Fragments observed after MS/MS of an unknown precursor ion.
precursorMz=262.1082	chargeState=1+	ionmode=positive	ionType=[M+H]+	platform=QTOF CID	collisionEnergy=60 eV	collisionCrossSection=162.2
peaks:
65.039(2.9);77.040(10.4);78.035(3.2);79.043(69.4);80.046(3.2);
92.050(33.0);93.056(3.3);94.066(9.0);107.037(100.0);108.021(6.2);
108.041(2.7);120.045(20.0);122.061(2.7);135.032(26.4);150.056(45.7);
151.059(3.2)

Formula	C14H15NO4
Smiles	COc1cc(NC(=O)C2CC=CC2)ccc1C(=O)O
Name	4-(cyclopent-3-ene-1-amido)-2-methoxybenzoic acid
